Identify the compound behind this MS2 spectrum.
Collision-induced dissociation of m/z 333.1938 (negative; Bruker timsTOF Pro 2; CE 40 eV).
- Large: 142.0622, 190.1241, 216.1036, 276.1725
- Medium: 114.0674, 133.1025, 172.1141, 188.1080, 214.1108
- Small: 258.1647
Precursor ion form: [M-H]-. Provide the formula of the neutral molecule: C17H26N4O3. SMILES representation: CNC(=O)NCCNC(=O)CNC(=O)c1ccc(C(C)(C)C)cc1.
